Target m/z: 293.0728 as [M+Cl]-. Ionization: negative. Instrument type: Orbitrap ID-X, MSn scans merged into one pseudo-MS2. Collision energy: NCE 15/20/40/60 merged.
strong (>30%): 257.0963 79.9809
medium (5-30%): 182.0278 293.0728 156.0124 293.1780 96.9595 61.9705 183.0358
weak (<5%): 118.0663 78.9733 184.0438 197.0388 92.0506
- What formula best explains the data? C11H18N2O3S
- What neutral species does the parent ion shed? ClH (hydrogen chloride) to 257.0963
- Molecular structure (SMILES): CC(O)CNC(C)c1cccc(S(N)(=O)=O)c1
